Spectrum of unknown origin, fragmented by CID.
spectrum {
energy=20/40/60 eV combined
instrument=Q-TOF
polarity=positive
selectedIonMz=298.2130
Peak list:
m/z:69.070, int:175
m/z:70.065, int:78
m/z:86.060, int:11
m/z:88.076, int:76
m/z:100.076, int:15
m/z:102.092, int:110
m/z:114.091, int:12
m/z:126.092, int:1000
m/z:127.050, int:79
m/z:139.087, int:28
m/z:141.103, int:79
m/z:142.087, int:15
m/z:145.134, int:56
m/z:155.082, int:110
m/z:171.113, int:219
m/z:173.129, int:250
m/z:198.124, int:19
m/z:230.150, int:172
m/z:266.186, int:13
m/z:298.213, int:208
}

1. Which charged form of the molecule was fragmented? [M+H]+
2. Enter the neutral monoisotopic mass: 297.2052
3. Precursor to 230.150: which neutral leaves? C5H8
4. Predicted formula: C15H27N3O3
5. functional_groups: lactam; methoxy; urea
6. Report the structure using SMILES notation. COCCN1CCCN(C(=O)N(C)C2CCCC2)CC1=O
